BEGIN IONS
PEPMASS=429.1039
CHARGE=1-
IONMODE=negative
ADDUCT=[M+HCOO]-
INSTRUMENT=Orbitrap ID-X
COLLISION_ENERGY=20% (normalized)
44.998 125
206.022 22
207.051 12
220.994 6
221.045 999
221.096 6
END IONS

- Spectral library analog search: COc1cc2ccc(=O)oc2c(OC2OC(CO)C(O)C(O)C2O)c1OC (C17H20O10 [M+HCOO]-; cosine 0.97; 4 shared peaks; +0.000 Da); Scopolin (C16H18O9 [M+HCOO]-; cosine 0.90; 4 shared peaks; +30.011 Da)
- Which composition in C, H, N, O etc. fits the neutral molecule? C17H20O10
- formula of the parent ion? C18H21O12-
- Which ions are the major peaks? 221.045 C11H9O5-, 44.998 CHO2-
- What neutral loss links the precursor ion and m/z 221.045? C7H12O7
- Structure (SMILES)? COc1cc2ccc(=O)oc2c(OC)c1OC1OC(CO)C(O)C(O)C1O
- Putative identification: Calycanthoside
